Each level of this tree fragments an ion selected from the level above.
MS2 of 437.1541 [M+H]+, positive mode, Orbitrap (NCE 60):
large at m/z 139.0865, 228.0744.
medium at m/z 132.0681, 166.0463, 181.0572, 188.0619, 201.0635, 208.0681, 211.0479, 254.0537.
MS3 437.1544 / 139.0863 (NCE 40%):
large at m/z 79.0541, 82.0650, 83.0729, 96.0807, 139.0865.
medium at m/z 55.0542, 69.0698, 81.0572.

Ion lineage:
C19H20F3N6O3+, minus C12H9F3N4O2 gives C7H11N2O+
{"formula": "C19H19F3N6O3", "smiles": "O=C(NCC1CCCC12NC(=O)NC2=O)Nc1ccn(-c2cccc(C(F)(F)F)c2)n1"}
